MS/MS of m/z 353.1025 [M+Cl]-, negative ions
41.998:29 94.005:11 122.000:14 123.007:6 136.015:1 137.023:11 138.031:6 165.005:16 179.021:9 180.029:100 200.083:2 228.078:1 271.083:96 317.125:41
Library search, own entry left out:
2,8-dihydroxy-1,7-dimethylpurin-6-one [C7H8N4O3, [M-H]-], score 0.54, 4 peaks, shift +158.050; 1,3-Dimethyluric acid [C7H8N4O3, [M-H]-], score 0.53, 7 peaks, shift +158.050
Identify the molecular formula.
C15H18N4O4
Product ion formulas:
317.125 C15H17N4O4-, 271.083 C13H11N4O3-, 180.029 C6H4N4O3-, 122.000 C4N3O2-, 41.998 CNO-
Which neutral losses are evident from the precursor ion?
ClH (hydrogen chloride) to 317.125
Contained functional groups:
carbamate; benzene ring; pyrimidine
Proposed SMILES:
CCOC(=O)N(C)c1c(N)n(Cc2ccccc2)c(=O)[nH]c1=O
Which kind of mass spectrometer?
Orbitrap ID-X, MSn scans merged into one pseudo-MS2
Collision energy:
merged NCE 20/30/40/60
